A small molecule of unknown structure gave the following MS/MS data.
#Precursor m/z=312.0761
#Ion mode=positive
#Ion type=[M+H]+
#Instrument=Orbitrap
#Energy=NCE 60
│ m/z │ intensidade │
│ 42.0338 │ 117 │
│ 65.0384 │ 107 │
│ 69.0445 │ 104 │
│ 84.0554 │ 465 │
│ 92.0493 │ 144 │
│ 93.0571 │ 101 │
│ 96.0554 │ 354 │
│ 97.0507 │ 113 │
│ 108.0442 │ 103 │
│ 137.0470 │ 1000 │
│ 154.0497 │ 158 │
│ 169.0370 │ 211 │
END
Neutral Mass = 311.0688
Precursor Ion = C11H14N5O4S+
Fragments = 137.0470 C7H7NO2+; 97.0507 C3H5N4+; 96.0554 C4H6N3+; 92.0493 C6H6N+; 84.0554 C3H6N3+
Formula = C11H13N5O4S
Rdbe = 8
Groups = carboxylic acid; sulfonamide; pyridine
Smiles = Cc1ncc(S(=O)(=O)NCc2nncn2C)cc1C(=O)O
